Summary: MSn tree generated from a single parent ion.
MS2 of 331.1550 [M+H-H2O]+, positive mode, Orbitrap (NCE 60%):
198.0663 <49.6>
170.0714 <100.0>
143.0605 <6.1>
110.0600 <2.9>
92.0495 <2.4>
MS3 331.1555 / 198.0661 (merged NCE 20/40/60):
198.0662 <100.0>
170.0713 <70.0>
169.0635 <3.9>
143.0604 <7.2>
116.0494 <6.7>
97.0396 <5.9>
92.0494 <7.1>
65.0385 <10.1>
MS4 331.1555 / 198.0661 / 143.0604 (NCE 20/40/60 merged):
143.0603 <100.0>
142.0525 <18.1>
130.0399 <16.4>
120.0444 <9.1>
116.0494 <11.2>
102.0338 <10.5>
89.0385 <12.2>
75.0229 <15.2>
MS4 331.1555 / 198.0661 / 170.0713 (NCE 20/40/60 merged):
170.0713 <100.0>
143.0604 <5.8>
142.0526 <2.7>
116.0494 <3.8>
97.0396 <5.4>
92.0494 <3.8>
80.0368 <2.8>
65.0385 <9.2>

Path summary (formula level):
C20H19N4O+, minus C9H11N gives C11H8N3O+, minus C2HNO gives C9H7N2+
C20H19N4O+, minus C9H11N gives C11H8N3O+, minus CO gives C10H8N3+
- Formula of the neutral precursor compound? C20H20N4O2
- Candidate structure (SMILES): c1ccccc1C(O)C(C)NC(=O)c1ccc(Nc2ncccn2)cc1
